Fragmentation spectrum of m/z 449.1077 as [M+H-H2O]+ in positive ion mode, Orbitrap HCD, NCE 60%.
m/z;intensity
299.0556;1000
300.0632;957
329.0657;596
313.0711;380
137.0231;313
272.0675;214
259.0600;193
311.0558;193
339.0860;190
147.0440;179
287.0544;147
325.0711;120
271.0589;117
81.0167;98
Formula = C21H22O12
Class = Hydrolyzable tannins
Smiles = COc1cc(C(=O)O)ccc1OC1OC(COC(=O)c2ccc(O)c(O)c2)C(O)C(O)C1O
